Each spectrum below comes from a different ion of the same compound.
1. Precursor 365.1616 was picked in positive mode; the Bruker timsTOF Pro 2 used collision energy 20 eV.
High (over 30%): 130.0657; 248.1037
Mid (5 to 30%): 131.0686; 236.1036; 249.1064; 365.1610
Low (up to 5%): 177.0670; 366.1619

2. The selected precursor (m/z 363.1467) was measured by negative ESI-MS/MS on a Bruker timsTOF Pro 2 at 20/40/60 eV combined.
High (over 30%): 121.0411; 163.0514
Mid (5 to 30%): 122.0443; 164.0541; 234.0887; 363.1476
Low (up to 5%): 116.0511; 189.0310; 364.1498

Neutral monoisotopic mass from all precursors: 364.1543 from 365.1616 as [M+H]+; 364.1540 from 363.1467 as [M-H]-.
Which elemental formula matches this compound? C20H20N4O3
Peak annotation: from the [M-H]- precursor, 234.0887 C11H12N3O3-; 163.0514 C8H7N2O2-; 121.0411 C6H5N2O-
Structural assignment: CCN(Cc1ccc2[nH]ccc2c1)C(=O)Nc1ccc2c(c1)OCC(=O)N2
